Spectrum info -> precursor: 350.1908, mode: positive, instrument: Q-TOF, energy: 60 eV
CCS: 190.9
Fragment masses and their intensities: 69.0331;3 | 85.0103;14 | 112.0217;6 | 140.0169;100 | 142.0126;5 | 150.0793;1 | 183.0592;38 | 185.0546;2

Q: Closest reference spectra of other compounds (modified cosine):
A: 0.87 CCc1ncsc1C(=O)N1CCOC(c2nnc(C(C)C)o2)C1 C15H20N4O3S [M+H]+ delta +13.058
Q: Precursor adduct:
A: [M+H]+
Q: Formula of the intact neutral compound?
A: C18H27N3O2S
Q: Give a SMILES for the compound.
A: Cc1cc(NC(=O)C2CC2)sc1C(=O)NCCN(C(C)C)C1CC1
